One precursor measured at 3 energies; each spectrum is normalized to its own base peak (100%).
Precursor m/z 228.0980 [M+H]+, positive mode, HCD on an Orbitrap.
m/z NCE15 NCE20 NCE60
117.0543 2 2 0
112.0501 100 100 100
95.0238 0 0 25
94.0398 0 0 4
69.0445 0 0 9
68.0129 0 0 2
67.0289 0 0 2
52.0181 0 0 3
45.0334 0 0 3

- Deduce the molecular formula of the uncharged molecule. C9H13N3O4
- Translate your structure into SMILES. Nc1ccn(C2CC(O)C(CO)O2)c(=O)n1
